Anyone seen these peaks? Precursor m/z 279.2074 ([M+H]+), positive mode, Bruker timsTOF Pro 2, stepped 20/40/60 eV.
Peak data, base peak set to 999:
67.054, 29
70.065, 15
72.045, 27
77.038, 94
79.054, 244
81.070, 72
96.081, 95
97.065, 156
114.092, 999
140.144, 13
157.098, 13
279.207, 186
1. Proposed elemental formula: C16H26N2O2
2. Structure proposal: O=C(NC1CCCC(C2CC2)C1)NC1CC2CCC1O2
